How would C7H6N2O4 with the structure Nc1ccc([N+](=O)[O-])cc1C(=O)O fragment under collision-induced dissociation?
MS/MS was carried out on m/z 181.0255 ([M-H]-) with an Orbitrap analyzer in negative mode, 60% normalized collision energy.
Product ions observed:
**+ (below 5%)** 44.998, 65.003
**++ (5-30%)** 137.035
**+++ (above 30% of base peak)** 45.993, 107.037
